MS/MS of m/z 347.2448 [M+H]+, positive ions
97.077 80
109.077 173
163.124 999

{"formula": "C19H30N4O2", "precursor_ion": "C19H31N4O2+", "smiles": "Cn1cc(CN2CCN(C(=O)C3CCCO3)CC2)c(C2CCCC2)n1", "name": "1-[(3-cyclopentyl-1-methyl-1H-pyrazol-4-yl)methyl]-4-(oxolane-2-carbonyl)piperazine", "instrument": "Bruker timsTOF Pro 2", "collision_energy": "20/40/60 eV combined", "ccs": "191.3"}
